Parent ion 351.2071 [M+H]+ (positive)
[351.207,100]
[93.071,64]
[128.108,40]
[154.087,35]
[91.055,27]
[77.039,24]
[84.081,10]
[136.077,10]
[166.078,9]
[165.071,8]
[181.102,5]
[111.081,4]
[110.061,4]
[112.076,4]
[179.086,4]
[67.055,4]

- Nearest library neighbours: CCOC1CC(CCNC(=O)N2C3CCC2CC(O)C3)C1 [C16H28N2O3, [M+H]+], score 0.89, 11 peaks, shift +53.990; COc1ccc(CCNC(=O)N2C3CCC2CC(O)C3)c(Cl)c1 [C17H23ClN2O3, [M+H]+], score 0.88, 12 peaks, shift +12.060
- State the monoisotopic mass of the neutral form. 350.1994
- Candidate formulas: C22H26N2O2 (+1.1 ppm), C16H28F2N2O4 (-5.4 ppm), C15H31N2O5P (+7.9 ppm); 33 CHNOPSFCl formulas within 10 ppm
- What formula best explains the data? C22H26N2O2
- Fragmentation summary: 154.087 C8H12NO2+; 128.108 C7H14NO+; 93.071 C7H9+; 91.055 C7H7+; 77.039 C6H5+
- Anyone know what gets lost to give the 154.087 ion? C14H15N
- Proposed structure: O=C(NCCc1cccc(-c2ccccc2)c1)N1C2CCC1CC(O)C2
- MS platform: Bruker timsTOF Pro 2
- CE: 20/40/60 eV combined
- CCS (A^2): 183.1
